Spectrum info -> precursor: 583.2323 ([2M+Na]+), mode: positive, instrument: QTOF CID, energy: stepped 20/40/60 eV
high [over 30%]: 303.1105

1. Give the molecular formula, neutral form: C17H16N2O2
2. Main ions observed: 303.1105 C17H16N2NaO2+
